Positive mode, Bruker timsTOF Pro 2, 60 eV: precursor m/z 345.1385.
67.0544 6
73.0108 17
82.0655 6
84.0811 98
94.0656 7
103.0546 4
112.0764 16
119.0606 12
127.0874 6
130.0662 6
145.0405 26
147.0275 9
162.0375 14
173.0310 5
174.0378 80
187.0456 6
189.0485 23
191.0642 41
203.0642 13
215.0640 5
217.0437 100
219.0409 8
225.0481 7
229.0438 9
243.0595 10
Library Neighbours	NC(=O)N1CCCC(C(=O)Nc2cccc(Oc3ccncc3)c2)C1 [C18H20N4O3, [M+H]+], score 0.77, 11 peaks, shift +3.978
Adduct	[M+H]+
Formula	C17H20N4O2S
Smiles	Cc1csc(-c2cccc(NC(=O)C3CCCN(C(N)=O)C3)c2)n1
